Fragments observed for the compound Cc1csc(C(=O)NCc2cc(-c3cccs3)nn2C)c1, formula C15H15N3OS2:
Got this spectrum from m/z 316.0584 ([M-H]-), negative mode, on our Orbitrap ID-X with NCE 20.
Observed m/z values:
97.011;312 C5H5S- | 163.033;236 C8H7N2S- | 218.039;61 C10H8N3OS- | 316.058;1000 C15H14N3OS2-
